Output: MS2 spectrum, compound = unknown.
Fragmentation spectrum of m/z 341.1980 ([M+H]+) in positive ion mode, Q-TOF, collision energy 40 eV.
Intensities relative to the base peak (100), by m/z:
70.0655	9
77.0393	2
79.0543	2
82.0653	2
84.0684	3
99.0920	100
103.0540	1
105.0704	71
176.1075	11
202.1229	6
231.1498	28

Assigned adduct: [M+H]+. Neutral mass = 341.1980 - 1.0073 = 340.1907 Da.
Elemental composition C19H24N4O2 (+2.3 ppm, RDBE 10), picked from 37 formulas within 10 ppm.
Assigned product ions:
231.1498 C14H19N2O+, loss of C5H6N2O
202.1229 C13H16NO+, loss of C6H9N3O
176.1075 C11H14NO+, loss of C8H11N3O
105.0704 C8H9+, loss of C11H16N4O2
99.0920 C5H11N2+, loss of C14H14N2O2
84.0684 C4H8N2+, loss of C15H17N2O2
70.0655 C4H8N+, loss of C15H17N3O2
Pieces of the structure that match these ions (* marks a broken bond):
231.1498 *CN1CCN(C(=O)Cc2ccccc2C)CC1
202.1229 *CCN(CC*)C(=O)Cc1ccccc1C
105.0704 *Cc1ccccc1C
99.0920 *CN1CCN(*)CC1
Result: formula C19H24N4O2, SMILES Cc1ccccc1CC(=O)N1CCN(Cc2nc(C3CC3)no2)CC1
